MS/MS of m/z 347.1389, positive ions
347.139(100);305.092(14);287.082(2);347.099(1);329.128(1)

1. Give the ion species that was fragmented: [M+H]+
2. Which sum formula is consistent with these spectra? C16H19ClN6O
3. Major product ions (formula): 305.092 C13H14ClN6O+
4. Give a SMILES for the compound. CC(C)n1cnc2c(Nc3cccc(Cl)c3)nc(NCCO)nc21
5. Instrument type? Orbitrap ID-X
6. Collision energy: 20% (normalized)
